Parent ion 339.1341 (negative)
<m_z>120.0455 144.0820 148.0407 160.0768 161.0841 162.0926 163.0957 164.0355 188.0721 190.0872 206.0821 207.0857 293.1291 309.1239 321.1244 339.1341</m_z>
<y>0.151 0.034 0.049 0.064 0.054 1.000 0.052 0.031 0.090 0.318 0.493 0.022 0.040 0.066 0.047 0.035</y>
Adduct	[M-H]-
Formula	C19H20N2O4
Smiles	NC(=O)c1cccc(COC(=O)c2cc3c([nH]c2=O)CCCCC3)c1
Instrument	Bruker timsTOF Pro 2
Collision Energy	40 eV
Ccs	185.4
